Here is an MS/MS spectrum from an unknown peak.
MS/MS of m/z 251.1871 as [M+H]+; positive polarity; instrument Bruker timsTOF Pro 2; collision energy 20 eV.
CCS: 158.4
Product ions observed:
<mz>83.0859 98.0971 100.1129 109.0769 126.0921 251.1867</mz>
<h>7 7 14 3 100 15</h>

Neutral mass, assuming [M+H]+: 251.1871 - 1.0073 = 250.1798 Da.
The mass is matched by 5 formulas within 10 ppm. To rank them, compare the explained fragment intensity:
C13H22N4O +1.8 ppm, 100%
C10H23FN4O2 -2.7 ppm, 21%
C11H27N2O2P -4.8 ppm, 21%
C12H27ClN2O -5.5 ppm, 10%
Fragment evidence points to C13H22N4O; deviation +1.8 ppm, 5 rings plus double bonds.
Subformula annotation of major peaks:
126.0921 C7H12NO+, loss of C6H11N3
100.1129 C6H14N+, loss of C7H9N3O
98.0971 C6H12N+, loss of C7H11N3O
83.0859 C6H11+, loss of C7H12N4O
Candidate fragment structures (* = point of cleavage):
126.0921 *C(=O)N1CCCCCC1
100.1129 *N1CCCCCC1
98.0971 *N1CCCCCC1
83.0859 *CCCCCC*
Note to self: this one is Cn1cc(CCNC(=O)N2CCCCCC2)cn1, C13H22N4O.
